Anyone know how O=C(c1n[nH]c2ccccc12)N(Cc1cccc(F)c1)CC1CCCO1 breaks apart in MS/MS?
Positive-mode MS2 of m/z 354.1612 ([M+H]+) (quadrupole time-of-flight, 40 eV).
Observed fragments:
83.0293 4
109.0452 100
131.0608 5
145.0403 53
210.1290 3
227.0983 6
253.0776 18
